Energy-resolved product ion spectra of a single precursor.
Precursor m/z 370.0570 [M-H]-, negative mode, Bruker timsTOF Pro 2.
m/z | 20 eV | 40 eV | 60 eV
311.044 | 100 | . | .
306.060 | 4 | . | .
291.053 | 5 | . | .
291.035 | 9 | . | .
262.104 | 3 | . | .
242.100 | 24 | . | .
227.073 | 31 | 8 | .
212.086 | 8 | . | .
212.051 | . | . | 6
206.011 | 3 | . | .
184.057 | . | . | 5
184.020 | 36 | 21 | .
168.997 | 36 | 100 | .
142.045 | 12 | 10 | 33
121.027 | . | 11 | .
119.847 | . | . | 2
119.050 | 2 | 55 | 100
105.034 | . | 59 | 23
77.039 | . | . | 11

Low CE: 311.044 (C14H11F2NO3S-) most intense. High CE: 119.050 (C8H7O-) most intense.
FRAGMENTS: 311.044 C14H11F2NO3S-; 119.050 C8H7O-; 105.034 C7H5O-; 77.039 C6H5-
FORMULA: C16H15F2NO5S
SMILES: COc1ccc(CC(=O)O)cc1S(=O)(=O)N(C)c1ccc(F)c(F)c1
